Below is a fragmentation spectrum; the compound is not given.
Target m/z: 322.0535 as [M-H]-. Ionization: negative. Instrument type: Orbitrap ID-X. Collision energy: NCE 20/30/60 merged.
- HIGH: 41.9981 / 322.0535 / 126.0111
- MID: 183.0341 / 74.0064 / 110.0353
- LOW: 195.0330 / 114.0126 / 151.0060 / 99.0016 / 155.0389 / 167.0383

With [M-H]- as the ion type, we get M = 322.0535 + 1.0073 = 323.0608.
formula_candidates=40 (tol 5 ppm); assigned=C13H14ClN5OS; error=+0.1 ppm; rdbe=9
Product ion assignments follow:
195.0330 C9H8ClN2O-, loss of C4H5N3S
183.0341 C6H7N4OS-, loss of C7H6ClN
126.0111 C6H5ClN-, loss of C7H8N4OS
114.0126 C3H4N3S-, loss of C10H9ClN2O
110.0353 C4H4N3O-, loss of C9H9ClN2S
99.0016 C3H3N2S-, loss of C10H10ClN3O
41.9981 CNO-, loss of C12H13ClN4S; cyanate
Fragment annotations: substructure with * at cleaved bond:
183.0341 *C(=O)NC1CN(c2nnc(*)s2)C1
126.0111 *Nc1cccc(Cl)c1
114.0126 *N(*)c1nnc(C)s1
110.0353 *NC(=O)NC1CN(*)C1
The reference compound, O=C(Nc1cccc(Cl)c1)NC1CN(c2nnc(C)s2)C1, has the formula C13H14ClN5OS.
